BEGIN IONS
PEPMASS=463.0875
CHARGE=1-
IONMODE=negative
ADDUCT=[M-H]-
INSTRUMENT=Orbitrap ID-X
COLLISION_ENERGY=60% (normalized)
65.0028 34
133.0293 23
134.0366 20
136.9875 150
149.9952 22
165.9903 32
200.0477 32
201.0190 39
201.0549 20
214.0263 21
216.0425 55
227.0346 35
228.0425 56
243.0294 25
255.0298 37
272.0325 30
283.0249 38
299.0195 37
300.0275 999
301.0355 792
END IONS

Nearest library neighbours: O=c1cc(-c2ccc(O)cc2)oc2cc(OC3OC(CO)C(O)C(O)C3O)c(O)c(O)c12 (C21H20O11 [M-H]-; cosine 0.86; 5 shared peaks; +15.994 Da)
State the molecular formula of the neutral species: C21H20O12
Formula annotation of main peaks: 301.0355 C15H9O7-; 300.0275 C15H8O7-; 201.0190 C11H5O4-
Which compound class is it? Phenylpropanoids and polyketides / Flavonoids
Biosynthetic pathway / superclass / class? Shikimates and Phenylpropanoids > Flavonoids > Flavones
Identify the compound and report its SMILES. O=c1cc(-c2ccc(O)c(O)c2)oc2cc(OC3OC(CO)C(O)C(O)C3O)c(O)c(O)c12
Exam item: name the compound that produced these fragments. 6-Hydroxyluteolin 7-glucoside
Organisms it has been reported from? Globularia alypum, Salvia rosmarinus, among others
